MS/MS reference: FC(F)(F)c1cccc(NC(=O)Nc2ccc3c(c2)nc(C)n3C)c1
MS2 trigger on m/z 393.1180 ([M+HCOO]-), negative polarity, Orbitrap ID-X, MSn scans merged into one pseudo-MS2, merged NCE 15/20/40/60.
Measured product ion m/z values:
ABUNDANT [above 30% of base peak]: 160.0376 [C7H5F3N-]. LESS ABUNDANT [5-30%]: 100.0193 [C7H2N-], 120.0255 [C7H3FN-], 347.1117 [C17H14F3N4O-]. LOW ABUNDANCE [below 5%]: 68.9957 [CF3-], 140.0317 [C7H4F2N-], 145.0636.
